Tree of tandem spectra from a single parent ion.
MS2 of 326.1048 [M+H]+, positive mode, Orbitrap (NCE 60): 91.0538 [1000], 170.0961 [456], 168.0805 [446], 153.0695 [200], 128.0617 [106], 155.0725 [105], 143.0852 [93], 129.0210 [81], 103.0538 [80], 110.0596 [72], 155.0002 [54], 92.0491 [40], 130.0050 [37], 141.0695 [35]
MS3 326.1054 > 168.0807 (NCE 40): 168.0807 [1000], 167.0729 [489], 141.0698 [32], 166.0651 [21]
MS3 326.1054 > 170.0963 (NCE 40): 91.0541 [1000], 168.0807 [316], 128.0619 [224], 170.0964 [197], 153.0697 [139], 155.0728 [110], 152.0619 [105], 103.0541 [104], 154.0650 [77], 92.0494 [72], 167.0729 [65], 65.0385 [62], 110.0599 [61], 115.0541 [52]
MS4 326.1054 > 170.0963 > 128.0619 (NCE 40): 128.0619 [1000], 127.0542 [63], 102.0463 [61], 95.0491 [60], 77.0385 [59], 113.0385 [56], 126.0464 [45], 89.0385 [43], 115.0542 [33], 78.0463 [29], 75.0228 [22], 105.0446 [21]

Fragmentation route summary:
C18H17ClN3O+ -(C6H7ClN2O)-> C12H10N+
C18H17ClN3O+ -(C6H5ClN2O)-> C12H12N+ -(C2H4N)-> C10H8+
Which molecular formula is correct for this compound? C18H16ClN3O. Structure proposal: O=C(Nc1ccc(Cl)cn1)C(Cc1ccccc1)n1cccc1.
